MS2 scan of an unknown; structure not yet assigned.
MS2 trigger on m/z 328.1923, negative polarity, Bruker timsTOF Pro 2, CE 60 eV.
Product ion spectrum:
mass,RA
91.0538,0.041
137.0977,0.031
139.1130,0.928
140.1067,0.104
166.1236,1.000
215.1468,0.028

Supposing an [M-H]- ion, M works out to 328.1923 + 1.0073 = 329.1996 Da.
Formula: C20H27NO3, +1.5 ppm, RDBE 8 (one of 19 candidates at 10 ppm).
Sub-formulas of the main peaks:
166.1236 C10H16NO-, loss of C10H10O2
140.1067 C8H14NO-, loss of C12H12O2
139.1130 C9H15O-, loss of C11H11NO2
137.0977 C9H13O-, loss of C11H13NO2
91.0538 C7H7-, loss of C13H19NO3
The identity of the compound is CC1CCCC(C(=O)N2CCC(c3ccccc3C(=O)O)CC2)C1, formula C20H27NO3.
